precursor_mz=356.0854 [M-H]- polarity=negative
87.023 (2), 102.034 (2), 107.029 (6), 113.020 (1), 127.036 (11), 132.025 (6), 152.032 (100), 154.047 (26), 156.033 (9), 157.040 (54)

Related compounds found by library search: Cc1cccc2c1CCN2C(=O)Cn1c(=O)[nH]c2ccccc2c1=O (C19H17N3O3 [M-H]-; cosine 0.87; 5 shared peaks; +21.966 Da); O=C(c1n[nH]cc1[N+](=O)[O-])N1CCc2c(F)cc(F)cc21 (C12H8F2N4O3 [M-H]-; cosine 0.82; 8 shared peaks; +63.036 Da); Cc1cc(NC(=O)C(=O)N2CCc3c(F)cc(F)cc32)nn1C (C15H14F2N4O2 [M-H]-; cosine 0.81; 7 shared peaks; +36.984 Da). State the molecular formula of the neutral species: C18H13F2N3O3. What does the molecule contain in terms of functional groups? amide; benzene ring; pyrimidine; aryl fluoride. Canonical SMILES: C1CN(C(=O)Cn2c(=O)[nH]c3ccccc3c2=O)c2cc(F)cc(F)c21. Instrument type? Bruker timsTOF Pro 2. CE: 60 eV. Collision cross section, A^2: 187.4.
